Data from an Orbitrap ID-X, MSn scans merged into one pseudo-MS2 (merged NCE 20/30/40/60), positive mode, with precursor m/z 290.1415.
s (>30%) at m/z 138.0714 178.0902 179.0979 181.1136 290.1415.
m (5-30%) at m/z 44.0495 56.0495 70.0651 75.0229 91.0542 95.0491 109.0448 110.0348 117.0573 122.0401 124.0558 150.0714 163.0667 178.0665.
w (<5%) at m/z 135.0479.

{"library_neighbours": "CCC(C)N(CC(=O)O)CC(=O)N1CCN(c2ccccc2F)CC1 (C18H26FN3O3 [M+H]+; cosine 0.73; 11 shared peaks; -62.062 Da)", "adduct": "[M+H]+", "candidate_formulas": "C6H18ClF2N9 (+0.2 ppm), C14H16FN5O (+1.2 ppm), C10H21F2NO6 (+1.8 ppm), C11H17F2N5O2 (-2.8 ppm), C12H21FN3O2P (-4.6 ppm); 8 CHNOPSFCl formulas within 5 ppm", "formula": "C14H16FN5O", "smiles": "O=C(Cn1cncn1)N1CCN(c2ccccc2F)CC1", "name": "1-[4-(2-fluorophenyl)piperazin-1-yl]-2-(1H-1,2,4-triazol-1-yl)ethan-1-one"}
